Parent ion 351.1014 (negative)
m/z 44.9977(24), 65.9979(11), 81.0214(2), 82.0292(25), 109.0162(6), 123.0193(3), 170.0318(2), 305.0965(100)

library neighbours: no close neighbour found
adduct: [M+HCOO]-
neutral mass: 306.1038
formula: C15H18N2O3S
fragments: 109.0162 C5H3NO2-; 82.0292 C4H4NO-; 65.9979 C3NO-
rdbe: 8
smiles: Cc1oncc1C(=O)NCC1(c2cccs2)CCOCC1
instrument: Orbitrap ID-X
collision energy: NCE 15/20/60 merged
